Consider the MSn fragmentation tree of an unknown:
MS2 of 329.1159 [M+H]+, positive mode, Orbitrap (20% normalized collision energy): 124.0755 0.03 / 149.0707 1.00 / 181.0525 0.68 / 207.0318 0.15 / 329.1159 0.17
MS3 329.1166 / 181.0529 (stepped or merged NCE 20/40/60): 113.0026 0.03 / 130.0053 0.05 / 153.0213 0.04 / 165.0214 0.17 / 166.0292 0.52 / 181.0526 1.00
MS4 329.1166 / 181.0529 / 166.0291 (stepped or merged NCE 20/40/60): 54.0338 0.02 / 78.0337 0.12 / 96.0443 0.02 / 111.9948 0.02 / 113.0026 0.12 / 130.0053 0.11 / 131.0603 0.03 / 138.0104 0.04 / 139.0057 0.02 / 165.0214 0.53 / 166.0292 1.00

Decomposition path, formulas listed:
C17H18ClN4O+, minus C8H8N2O gives C9H10ClN2+, minus CH3 gives C8H7ClN2+
1. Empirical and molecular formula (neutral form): C17H17ClN4O
2. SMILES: CCc1nc2ccc(Cl)cn2c1C(=O)NCc1cc(C)ccn1
